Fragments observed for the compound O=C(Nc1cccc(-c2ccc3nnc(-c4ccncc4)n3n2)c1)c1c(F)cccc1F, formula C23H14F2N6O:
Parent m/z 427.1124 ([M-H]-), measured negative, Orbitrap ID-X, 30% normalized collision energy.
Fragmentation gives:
abundant (>30%)	113.020 [C6H3F2-]; 169.051; 313.083
less abundant (5-30%)	93.014 [C6H2F-]; 287.104 [C16H11N6-]
